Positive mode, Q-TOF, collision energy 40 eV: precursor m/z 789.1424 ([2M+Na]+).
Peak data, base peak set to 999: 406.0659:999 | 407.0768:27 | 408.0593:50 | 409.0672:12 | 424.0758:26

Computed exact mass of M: 383.0761. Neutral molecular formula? C16H13ClF3N5O.
